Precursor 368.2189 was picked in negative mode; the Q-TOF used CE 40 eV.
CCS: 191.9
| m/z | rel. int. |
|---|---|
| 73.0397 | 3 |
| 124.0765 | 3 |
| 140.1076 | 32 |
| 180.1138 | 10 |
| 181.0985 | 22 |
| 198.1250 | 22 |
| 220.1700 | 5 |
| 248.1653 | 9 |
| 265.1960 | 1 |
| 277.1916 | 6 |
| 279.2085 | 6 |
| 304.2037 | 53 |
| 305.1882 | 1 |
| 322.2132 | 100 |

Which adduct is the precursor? [M+HCOO]-. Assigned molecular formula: C17H29N3O3. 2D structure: NC(=O)CNC(=O)C1CCC(NC(=O)CC2CCCCC2)CC1. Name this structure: 2-{[4-(2-cyclohexylacetamido)cyclohexyl]formamido}acetamide.
